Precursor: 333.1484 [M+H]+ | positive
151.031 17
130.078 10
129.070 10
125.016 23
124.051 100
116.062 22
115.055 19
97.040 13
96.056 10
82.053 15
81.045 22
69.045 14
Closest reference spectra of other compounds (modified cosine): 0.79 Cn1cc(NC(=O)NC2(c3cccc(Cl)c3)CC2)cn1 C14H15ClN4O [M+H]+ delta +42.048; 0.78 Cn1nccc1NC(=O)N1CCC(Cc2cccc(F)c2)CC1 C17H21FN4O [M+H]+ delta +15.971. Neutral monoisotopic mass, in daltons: 332.1404. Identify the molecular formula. C17H21ClN4O. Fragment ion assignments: 125.016 C7H6Cl+, 124.051 C5H6N3O+, 116.062 C9H8+, 115.055 C9H7+, 81.045 C4H5N2+. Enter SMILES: Cn1cc(NC(=O)N2CCC(C)(c3ccc(Cl)cc3)CC2)cn1. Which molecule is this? 4-(4-chlorophenyl)-4-methyl-N-(1-methyl-1H-pyrazol-4-yl)piperidine-1-carboxamide. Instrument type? Bruker timsTOF Pro 2. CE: 60 eV. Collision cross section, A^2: 182.0.
